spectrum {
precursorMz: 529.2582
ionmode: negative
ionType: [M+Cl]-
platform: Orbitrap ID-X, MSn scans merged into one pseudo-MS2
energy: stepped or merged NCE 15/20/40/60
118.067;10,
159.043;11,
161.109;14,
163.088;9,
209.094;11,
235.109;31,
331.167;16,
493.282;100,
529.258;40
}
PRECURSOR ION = C28H38ClN4O4-
FRAGMENTS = 493.282 C28H37N4O4-, 331.167 C18H23N2O4-, 235.109 C12H15N2O3-, 209.094 C10H13N2O3-, 163.088 C9H11N2O-, 161.109 C10H13N2-, 118.067 C8H8N-
FORMULA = C28H38N4O4
SMILES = CCOC(=O)c1c(C)[nH]c(C(=O)N2CCC(C(C)C(=O)N3CCN(c4ccccc4)CC3)CC2)c1C
